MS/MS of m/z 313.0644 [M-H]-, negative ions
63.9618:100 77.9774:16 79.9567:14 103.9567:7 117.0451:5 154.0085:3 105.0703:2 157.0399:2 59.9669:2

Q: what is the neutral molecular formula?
C16H14N2O3S
Assigned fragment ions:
79.9567 O3S-, 77.9774 CH2O2S-, 63.9618 O2S-
Which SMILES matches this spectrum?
N#Cc1ccc(NC(=O)CS(=O)(=O)Cc2ccccc2)cc1
Which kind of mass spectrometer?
Orbitrap ID-X
Energy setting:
NCE 60
